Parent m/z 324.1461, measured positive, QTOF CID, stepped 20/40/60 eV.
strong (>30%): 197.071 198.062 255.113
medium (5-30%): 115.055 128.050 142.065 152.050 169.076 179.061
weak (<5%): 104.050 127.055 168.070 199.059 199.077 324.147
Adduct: [M+H]+. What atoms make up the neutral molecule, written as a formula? C17H17N5O2. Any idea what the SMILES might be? CC(Cn1cncn1)NC(=O)c1ccc(-c2ccccc2)[nH]c1=O.
